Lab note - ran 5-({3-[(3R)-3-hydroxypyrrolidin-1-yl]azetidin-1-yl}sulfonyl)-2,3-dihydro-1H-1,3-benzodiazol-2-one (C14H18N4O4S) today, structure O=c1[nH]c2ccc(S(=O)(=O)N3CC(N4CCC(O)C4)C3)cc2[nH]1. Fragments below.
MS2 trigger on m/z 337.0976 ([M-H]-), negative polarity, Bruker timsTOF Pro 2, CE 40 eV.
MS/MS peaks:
mass;RA;assignment
132.033;100.0;C7H4N2O-
133.040;2.5;C7H5N2O-
133.043;2.3;C4H9N2OS-
148.027;33.6;
195.994;40.3;C7H4N2O3S-
224.014;19.6;C8H6N3O3S-
337.100;13.2;C14H17N4O4S-
Ion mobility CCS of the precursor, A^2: 169.1
